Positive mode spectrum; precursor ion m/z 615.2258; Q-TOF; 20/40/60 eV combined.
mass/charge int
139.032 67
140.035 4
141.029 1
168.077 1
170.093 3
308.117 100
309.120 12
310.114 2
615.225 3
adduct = [2M+H]+
formula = C15H18ClN3O2
fragments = 170.093 C7H12N3O2+; 139.032 C8H8Cl+
groups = lactam; tertiary amine; benzene ring; piperazine; aryl chloride
name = 8-[(4-chloro-2-methylphenyl)methyl]-octahydro-1H-[1,4]diazino[1,2-a]pyrazine-3,4-dione
smiles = Cc1cc(Cl)ccc1CN1CCN2C(=O)C(=O)NCC2C1
